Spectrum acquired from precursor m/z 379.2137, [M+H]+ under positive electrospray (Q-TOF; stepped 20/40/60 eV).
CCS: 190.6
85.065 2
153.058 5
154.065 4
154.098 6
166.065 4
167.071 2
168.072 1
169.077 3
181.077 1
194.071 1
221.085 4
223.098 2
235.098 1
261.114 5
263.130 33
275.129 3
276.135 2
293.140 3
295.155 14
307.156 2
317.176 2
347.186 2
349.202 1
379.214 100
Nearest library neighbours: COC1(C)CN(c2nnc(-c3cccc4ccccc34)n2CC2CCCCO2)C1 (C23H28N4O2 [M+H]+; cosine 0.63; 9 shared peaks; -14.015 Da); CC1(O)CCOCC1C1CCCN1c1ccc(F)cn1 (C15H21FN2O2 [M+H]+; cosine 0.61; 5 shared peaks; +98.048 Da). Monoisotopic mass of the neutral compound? 378.2056. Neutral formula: C22H26N4O2. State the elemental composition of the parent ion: C22H27N4O2+. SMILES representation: C1CC(OC)CN1c1nnc(-c2cccc3ccccc23)n1CC1CCOC1. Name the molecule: 3-[(3S)-3-methoxypyrrolidin-1-yl]-5-(naphthalen-1-yl)-4-[(oxolan-3-yl)methyl]-4H-1,2,4-triazole.
